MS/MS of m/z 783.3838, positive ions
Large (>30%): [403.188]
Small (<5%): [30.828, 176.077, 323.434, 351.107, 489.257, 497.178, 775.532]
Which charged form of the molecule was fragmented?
[2M+Na]+
Suggest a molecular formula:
C20H24N6O2
Which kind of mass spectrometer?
Bruker timsTOF Pro 2
Energy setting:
60 eV
CCS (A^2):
276.3
